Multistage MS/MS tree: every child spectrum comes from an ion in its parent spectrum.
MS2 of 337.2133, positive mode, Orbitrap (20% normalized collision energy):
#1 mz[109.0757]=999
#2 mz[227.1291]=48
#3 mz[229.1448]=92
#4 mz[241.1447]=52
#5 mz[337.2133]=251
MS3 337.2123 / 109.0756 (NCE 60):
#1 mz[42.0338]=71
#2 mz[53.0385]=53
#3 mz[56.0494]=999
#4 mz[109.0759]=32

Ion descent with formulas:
C19H25N6+, minus C13H16N4 gives C6H9N2+
By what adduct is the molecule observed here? [M+H]+
Neutral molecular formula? C19H24N6
Molecular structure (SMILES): Cc1c(CN2CCC(c3nncn3-c3ccccc3)CC2)cnn1C
